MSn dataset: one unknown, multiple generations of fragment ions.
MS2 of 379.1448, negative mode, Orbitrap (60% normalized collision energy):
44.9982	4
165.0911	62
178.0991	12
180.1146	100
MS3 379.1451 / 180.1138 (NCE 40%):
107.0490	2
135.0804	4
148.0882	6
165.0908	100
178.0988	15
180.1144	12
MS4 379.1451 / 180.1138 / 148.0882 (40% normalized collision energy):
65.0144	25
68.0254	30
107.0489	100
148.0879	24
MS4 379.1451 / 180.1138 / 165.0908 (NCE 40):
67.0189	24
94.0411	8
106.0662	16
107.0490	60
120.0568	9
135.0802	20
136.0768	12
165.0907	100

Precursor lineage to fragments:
C17H23N4O4S-, minus C8H9NO3S gives C9H14N3O-, minus CH4O gives C8H10N3-
C17H23N4O4S-, minus C8H9NO3S gives C9H14N3O-, minus CH3 gives C8H11N3O-
How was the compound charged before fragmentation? [M+HCOO]-
What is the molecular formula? C16H22N4O2S
What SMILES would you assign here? CC(NC(=O)Nc1cc(C2CCCOC2)nn1C)c1cccs1
